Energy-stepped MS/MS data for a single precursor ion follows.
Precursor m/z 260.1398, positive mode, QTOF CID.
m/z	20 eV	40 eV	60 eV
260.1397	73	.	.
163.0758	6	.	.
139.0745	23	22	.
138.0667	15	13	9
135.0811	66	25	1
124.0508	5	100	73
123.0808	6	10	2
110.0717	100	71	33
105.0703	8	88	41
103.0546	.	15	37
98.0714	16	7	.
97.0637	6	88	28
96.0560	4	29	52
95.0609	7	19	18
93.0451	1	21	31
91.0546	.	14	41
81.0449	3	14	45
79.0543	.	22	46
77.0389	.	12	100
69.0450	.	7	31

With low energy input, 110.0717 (C5H8N3+) is the prominent product ion; with high energy input, 77.0389 (C6H5+) is.
Which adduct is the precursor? [M+H]+. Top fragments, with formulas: 138.0667 C6H8N3O+, 135.0811 C9H11O+, 124.0508 C5H6N3O+, 110.0717 C5H8N3+, 105.0703 C8H9+, 103.0546 C8H7+, 98.0714 C4H8N3+, 96.0560 C4H6N3+. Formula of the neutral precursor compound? C14H17N3O2. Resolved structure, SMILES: Cc1cc(C)cc(OCC(=O)Nc2c[nH]nc2C)c1.
